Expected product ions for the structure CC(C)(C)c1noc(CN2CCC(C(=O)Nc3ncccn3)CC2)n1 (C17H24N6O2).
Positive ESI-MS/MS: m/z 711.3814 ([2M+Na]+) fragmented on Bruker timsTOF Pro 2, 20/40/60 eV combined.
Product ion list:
M/Z	219.125	241.106	311.123	367.186
RA	29	30	3	100
assignment	C11H15N4O+	C11H14N4NaO+	C13H16N6NaO2+	C17H24N6NaO2+
Collision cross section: 264.8
